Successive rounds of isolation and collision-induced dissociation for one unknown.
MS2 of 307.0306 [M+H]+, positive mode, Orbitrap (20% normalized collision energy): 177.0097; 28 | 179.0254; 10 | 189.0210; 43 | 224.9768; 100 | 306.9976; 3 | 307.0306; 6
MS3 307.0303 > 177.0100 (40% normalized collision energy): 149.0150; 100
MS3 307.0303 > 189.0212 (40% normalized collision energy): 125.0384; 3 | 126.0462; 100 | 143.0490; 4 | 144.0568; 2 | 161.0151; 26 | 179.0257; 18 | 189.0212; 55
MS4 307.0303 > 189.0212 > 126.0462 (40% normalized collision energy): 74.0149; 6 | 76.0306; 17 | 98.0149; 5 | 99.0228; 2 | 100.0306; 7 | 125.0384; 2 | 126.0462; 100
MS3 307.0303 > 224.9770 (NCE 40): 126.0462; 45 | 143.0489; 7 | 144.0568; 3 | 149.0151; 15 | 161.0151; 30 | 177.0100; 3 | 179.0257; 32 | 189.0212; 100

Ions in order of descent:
C14H12ClN2O2S+ -(C4H6N2)-> C10H6ClO2S+
Q: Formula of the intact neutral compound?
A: C14H11ClN2O2S
Q: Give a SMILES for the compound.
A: Cc1ccn(S(=O)(=O)c2ccc(Cl)c3ccccc23)n1
